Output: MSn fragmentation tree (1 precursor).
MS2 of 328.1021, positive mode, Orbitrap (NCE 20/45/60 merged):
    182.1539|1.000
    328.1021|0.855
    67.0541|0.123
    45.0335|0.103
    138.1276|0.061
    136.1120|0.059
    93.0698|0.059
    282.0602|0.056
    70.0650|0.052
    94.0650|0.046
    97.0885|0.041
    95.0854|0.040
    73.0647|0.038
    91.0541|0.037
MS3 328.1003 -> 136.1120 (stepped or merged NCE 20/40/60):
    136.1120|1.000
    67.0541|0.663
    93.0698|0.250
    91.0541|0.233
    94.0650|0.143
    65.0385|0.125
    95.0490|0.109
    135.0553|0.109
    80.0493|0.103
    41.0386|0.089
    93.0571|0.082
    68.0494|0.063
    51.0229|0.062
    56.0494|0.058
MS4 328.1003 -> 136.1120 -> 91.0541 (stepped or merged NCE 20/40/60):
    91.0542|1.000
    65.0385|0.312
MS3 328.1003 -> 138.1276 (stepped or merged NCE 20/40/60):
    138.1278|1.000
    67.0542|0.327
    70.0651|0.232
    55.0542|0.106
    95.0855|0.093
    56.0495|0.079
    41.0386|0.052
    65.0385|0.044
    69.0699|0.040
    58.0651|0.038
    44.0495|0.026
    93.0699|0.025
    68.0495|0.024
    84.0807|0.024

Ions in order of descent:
C14H23BrN3O+ -(C5H9BrN2O)-> C9H14N+ -(C2H7N)-> C7H7+
C14H23BrN3O+ -(C5H7BrN2O)-> C9H16N+
adduct	[M+H]+
formula	C14H22BrN3O
smiles	CCOCCN1C2CCC1CC(n1cc(Br)cn1)C2
